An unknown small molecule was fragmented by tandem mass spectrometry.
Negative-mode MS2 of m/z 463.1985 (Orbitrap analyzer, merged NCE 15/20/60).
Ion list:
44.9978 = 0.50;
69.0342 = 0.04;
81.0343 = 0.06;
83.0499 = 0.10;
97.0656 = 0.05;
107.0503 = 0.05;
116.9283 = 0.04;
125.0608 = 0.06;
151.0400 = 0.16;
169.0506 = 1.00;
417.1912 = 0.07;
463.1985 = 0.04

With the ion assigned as [M+HCOO]-, the free molecule has mass 463.1985 - 44.9982 = 418.2003.
Against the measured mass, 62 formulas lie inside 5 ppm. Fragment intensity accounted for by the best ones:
C18H27N8O2P +2.0 ppm, 98%
C19H26F4N4O2 +2.6 ppm, 98%
C19H29F3N4OS -2.7 ppm, 98%
C23H30O7 +2.7 ppm, 98%
C21H27FN4O4 -3.2 ppm, 98%
Result: C23H30O7 (+2.7 ppm, RDBE 9). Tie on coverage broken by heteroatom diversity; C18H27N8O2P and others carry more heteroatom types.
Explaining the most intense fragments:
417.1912 C23H29O7-, loss of formic acid from the adduct (CH2O2)
169.0506 C8H9O4-, loss of C16H22O5
151.0400 C8H7O3-, loss of C16H24O6
83.0499 C5H7O-, loss of C19H24O8
44.9978 CHO2-, loss of C23H30O7
Metabolite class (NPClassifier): Terpenoids / Sesquiterpenoids
Found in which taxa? Aspergillus ustus
Verdict: (E,E)-6-carbonyl-7-hydroxy-2,4-octadienoic acid 6-strobilactone-B ester, formula C23H30O7, SMILES CC(O)C(=O)C=CC=CC(=O)OC1C=C2COC(=O)C2(O)C2(C)CCCC(C)(C)C12.
